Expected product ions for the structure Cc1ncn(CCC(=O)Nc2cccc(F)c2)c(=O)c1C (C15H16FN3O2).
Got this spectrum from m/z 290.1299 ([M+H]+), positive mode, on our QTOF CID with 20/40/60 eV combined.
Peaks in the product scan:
95.030 (27), 98.061 (12), 110.041 (42), 125.072 (100), 138.036 (41), 166.067 (30), 179.082 (28), 290.130 (94)
Collision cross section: 170.4
